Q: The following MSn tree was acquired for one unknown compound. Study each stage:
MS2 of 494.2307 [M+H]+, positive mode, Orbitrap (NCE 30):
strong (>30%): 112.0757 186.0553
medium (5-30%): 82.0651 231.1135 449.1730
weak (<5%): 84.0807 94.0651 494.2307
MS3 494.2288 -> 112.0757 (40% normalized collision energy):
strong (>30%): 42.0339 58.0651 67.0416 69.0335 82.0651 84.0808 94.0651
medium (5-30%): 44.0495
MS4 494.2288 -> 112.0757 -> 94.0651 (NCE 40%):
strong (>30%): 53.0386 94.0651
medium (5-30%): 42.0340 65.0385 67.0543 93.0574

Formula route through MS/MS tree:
C28H28N7O2+ -(C22H18N6O)-> C6H10NO+ -(H2O)-> C6H8N+
Q: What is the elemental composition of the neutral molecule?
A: C28H27N7O2
Q: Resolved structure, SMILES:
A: CN(C)CC=CC(=O)Nc1cccc(C(=O)Nc2ccc(Nc3nccc(-c4cccnc4)n3)cc2)c1
Q: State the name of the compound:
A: JNK-IN-7
